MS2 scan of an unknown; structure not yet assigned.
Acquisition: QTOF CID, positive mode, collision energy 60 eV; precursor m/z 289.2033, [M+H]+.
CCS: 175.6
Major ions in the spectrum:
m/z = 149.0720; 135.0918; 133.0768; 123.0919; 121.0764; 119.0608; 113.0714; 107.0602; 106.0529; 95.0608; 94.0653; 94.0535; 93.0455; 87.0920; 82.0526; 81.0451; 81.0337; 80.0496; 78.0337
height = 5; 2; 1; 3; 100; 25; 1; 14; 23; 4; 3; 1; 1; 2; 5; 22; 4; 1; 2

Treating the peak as [M+H]+ leaves a neutral of 289.2033 - 1.0073 = 288.1960 Da.
My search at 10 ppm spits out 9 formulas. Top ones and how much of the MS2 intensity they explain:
C13H25FN4O2 -0.5 ppm, 21%
C14H29N2O2P -2.2 ppm, 21%
C16H24N4O +3.5 ppm, 100%
C13H28N4OS -8.2 ppm, 21%
C9H21FN10 +8.9 ppm, 83%
m/z 149.0720 is explained by C16H24N4O as C8H9N2O+; no subformula of C9H21FN10 matches it.
On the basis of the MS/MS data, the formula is C16H24N4O (+3.5 ppm; 7 rings and double bonds).
Interpreting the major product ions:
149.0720 C8H9N2O+, loss of C8H16N2
121.0764 C7H9N2+, loss of C9H16N2O
119.0608 C7H7N2+, loss of C9H18N2O
107.0602 C6H7N2+, loss of C10H18N2O
106.0529 C6H6N2+, loss of C10H19N2O
82.0526 C4H6N2+, loss of C12H19N2O
81.0451 C4H5N2+, loss of C12H20N2O
Fragmentation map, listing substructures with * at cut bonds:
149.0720 *C(=O)C1CCCc2nccn21
121.0764 *C1CCCc2nccn21
119.0608 *C1CCCc2nccn21
107.0602 *CCCc1nccn1*
Record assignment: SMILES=n1ccn2c1CCCC2C(=O)N1CCN(CC2CC2)CC1; formula=C16H24N4O
